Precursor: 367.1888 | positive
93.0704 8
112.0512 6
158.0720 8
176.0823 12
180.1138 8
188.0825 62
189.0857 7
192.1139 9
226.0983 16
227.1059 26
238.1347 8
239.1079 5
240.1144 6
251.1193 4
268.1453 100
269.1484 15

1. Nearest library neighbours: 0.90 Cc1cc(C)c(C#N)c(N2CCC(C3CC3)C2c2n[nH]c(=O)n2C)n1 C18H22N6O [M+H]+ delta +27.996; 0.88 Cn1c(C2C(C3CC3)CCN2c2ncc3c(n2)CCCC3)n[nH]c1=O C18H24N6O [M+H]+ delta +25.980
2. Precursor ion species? [M+H]+
3. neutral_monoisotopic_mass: 366.1804
4. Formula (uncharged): C19H22N6O2
5. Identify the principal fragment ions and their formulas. 268.1453 C16H18N3O+, 226.0983 C13H12N3O+, 192.1139 C10H14N3O+, 188.0825 C10H10N3O+, 176.0823 C9H10N3O+
6. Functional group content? nitrile, pyridine, pyrrolidine
7. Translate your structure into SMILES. C1Cc2cc(C#N)c(N3CCC(C4CC4)C3c3n[nH]c(=O)n3C)nc2CO1
8. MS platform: Bruker timsTOF Pro 2
9. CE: 40 eV
10. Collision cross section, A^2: 189.4
